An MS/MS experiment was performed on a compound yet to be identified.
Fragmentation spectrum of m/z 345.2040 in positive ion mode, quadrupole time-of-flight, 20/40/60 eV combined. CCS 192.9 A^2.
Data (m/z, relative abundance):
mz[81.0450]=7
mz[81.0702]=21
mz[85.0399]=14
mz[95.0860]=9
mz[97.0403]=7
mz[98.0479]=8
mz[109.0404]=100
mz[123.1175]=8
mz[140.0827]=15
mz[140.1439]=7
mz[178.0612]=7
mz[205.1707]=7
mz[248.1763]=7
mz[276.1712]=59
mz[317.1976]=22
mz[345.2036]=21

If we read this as [M+H]+, the neutral should be 345.2040 - 1.0073 = 344.1967 Da.
Within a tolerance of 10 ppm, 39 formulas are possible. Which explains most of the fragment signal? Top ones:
C14H25FN6O3 -1.4 ppm, 98%
C17H24N6O2 +1.9 ppm, 100%
C17H32N2OS2 +3.2 ppm, 92%
C12H25ClN10 +4.4 ppm, 92%
C16H28N2O6 +5.8 ppm, 98%
Most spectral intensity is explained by C17H24N6O2; it sits at +1.9 ppm with RDBE 9.
Breaking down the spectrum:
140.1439 C9H18N+, loss of C8H7N5O2
123.1175 C9H15+, loss of C8H10N6O2
109.0404 C5H5N2O+, loss of C12H20N4O
97.0403 C4H5N2O+, loss of C13H20N4O
95.0860 C7H11+, loss of C10H14N6O2
85.0399 C3H5N2O+, loss of C14H20N4O
81.0702 C6H9+, loss of C11H16N6O2
81.0450 C4H5N2+, loss of C13H20N4O2
Candidate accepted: Cc1nnc(Cn2nnc(C(=O)NCCC3CC4CCC3C4)c2C)o1, C17H24N6O2.
Similar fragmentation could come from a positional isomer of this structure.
